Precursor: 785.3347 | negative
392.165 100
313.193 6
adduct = [2M-H]-
neutral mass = 393.1722
formula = C19H27N3O4S
fragments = 392.165 C19H26N3O4S-; 313.193 C19H25N2O2-
groups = amide, sulfonamide, benzene ring, piperidine
smiles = C1CC(C(=O)NC2c3ccccc3CC23CCOCC3)CCN1S(N)(=O)=O
instrument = Bruker timsTOF Pro 2
collision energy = 40 eV
ccs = 267.4
